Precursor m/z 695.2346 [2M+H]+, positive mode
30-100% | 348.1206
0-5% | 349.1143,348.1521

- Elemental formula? C17H13N7O2
- Note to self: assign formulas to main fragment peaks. 348.1206 C17H14N7O2+
- Which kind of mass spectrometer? Bruker timsTOF Pro 2
- Collision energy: 20 eV
- CCS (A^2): 223.3
